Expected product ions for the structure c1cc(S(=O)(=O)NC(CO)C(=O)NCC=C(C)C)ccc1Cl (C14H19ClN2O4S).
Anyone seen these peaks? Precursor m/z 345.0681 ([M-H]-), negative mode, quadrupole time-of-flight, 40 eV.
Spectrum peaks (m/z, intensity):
# big peaks
111.0006 [C6H4Cl-] / 174.9624 [C6H4ClO2S-]
# mid-size peaks
126.9959
Collision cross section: 179.0
